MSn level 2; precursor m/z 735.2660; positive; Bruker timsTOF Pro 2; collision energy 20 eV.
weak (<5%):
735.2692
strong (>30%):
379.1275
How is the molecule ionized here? [2M+Na]+. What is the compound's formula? C19H20N2O5. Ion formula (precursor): C38H40N4NaO10+.
